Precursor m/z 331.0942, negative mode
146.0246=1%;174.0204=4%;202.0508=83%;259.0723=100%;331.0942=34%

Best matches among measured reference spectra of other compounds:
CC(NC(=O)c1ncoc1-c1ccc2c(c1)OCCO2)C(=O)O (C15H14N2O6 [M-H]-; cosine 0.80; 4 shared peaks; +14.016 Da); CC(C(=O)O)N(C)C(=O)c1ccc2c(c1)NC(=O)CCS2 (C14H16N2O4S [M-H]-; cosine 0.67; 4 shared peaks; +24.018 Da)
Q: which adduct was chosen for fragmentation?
[M-H]-
Neutral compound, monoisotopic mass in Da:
332.1008
Suggest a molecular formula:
C16H16N2O6
Peak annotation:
259.0723 C13H11N2O4-, 202.0508 C11H8NO3-, 174.0204 C9H4NO3-
Sum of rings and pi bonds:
10
Please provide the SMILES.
CN(CCC(=O)O)C(=O)c1ncoc1-c1ccc2c(c1)OCCO2
Name:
3-{1-[5-(2,3-dihydro-1,4-benzodioxin-6-yl)-1,3-oxazol-4-yl]-N-methylformamido}propanoic acid
Instrument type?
Bruker timsTOF Pro 2
Collision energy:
20 eV
Collision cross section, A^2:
172.4
